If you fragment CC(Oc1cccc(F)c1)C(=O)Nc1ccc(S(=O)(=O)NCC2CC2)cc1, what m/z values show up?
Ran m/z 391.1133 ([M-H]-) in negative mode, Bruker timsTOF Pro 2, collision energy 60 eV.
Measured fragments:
peak_mz: 91.018; h: 10; ion: C6H3O-
peak_mz: 111.025; h: 100; ion: C6H4FO-
peak_mz: 145.053; h: 15; ion: C9H7NO-
peak_mz: 163.064; h: 4; ion: C9H9NO2-
peak_mz: 184.057; h: 3
peak_mz: 185.064; h: 18
peak_mz: 186.071; h: 13
peak_mz: 201.060; h: 4
CCS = 206.4
